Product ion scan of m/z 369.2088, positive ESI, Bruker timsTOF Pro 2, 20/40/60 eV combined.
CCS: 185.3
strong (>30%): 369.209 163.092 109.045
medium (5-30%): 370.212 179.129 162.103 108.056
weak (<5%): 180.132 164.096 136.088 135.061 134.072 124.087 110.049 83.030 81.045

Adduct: [M+H]+
Formula: C21H25FN4O
Fragments: 179.129 C9H15N4+; 163.092 C11H12F+; 162.103 C9H12N3+; 109.045 C7H6F+; 108.056 C5H6N3+
Rdbe: 11
Smiles: O=C(NC1CCN(c2cccnn2)CC1)C1(c2ccccc2F)CCCC1
Name: 1-(2-fluorophenyl)-N-[1-(pyridazin-3-yl)piperidin-4-yl]cyclopentane-1-carboxamide
